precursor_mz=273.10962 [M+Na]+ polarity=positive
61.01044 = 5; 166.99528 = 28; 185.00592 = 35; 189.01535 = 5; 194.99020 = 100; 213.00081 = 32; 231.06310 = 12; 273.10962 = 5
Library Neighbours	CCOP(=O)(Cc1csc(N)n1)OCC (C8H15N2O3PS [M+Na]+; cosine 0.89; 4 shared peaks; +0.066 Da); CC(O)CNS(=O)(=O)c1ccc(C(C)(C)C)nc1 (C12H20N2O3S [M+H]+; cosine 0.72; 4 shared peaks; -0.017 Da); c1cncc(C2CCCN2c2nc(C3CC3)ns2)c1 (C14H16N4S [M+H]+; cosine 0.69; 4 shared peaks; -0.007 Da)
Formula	C14H18O4
Fragments	231.06310 C11H12NaO4+; 189.01535 C8H6NaO4+
Neutral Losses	C3H6 (propene) to 231.06310
Smiles	CC(C)OC(=O)c1ccccc1C(=O)OC(C)C
Name	Diisopropyl phthalate
Instrument	Orbitrap ID-X
Collision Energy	NCE 30
